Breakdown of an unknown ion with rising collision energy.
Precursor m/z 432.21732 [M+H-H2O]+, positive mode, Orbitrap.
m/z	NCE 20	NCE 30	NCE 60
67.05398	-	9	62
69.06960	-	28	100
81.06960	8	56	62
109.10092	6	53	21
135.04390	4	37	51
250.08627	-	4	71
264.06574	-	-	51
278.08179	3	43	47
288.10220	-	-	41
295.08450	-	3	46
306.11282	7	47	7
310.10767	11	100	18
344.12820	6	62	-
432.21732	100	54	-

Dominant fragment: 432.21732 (C27H30NO4+) at low energy, 69.06960 (C5H9+) at high energy.
- Formula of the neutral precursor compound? C27H31NO5
- Structure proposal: C1=CC(C)(CCC=C(C)C)Oc2c1ccc1c2C(O)(c2ccc(OC)cc2)C(OC)C(=O)N1
